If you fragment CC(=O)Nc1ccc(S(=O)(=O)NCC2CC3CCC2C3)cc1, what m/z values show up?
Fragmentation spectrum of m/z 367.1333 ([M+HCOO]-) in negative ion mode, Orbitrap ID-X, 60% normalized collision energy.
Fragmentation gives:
strong (>30%): 133.053 134.061 149.048 321.127
medium (5-30%): 44.998 64.970 92.050 122.024
